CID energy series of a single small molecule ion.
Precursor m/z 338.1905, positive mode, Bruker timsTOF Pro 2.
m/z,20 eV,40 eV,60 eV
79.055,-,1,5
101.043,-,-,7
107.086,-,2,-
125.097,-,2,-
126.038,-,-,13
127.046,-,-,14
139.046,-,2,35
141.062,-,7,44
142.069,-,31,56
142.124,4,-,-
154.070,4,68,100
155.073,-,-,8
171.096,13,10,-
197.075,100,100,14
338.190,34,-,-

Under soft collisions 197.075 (C9H13N2OS+) leads; under hard collisions 154.070 (C8H12NS+) leads.
State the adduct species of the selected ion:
[M+H]+
Molecular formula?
C17H27N3O2S
Propose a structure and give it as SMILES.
C(C)c1nc(CCNC(=O)NC2CCCC3OCCC23)sc1C
